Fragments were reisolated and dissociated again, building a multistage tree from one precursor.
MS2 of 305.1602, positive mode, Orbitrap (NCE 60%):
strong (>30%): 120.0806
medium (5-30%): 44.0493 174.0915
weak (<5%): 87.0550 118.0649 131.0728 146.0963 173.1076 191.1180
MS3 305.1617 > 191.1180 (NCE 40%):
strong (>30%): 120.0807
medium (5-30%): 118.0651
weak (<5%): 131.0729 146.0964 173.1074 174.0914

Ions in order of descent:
C15H21N4O3+ -(C4H6N2O2)-> C11H15N2O+
Q: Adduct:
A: [M+H]+
Q: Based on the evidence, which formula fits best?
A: C15H20N4O3
Q: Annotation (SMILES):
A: Cc1ccc(N2CCC(NC(=O)C(C)NC(N)=O)C2=O)cc1
